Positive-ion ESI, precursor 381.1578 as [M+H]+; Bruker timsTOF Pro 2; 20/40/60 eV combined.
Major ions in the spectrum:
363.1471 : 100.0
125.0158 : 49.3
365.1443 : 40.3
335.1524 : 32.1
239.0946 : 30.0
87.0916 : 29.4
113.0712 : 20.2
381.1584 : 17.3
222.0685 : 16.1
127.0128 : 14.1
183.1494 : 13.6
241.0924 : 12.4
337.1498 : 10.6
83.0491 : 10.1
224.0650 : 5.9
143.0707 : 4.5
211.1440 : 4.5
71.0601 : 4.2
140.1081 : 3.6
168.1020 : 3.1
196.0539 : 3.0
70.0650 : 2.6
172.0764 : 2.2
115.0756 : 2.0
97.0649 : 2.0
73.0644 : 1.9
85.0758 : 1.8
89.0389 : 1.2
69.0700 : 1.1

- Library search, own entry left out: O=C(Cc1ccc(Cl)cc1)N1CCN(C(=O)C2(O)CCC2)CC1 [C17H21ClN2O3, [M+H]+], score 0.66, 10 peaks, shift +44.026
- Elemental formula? C19H25ClN2O4
- Which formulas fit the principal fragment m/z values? 363.1471 C19H24ClN2O3+; 335.1524 C18H24ClN2O2+; 125.0158 C7H6Cl+
- 2D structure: N1(C(=O)CC(C)(C)CC(=O)O)CCN(C(=O)Cc2ccccc2Cl)CC1
